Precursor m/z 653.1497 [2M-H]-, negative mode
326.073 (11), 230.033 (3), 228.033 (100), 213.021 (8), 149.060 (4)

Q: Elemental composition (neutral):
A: C14H17NO6S
Q: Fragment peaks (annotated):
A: 228.033 C9H10NO4S-, 213.021 C9H9O4S-, 149.060 C9H9O2-
Q: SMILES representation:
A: O=C(O)C1CC(NS(=O)(=O)c2ccc3c(c2)OCCCO3)C1
Q: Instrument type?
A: Bruker timsTOF Pro 2
Q: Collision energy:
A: 60 eV
Q: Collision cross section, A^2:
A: 231.7
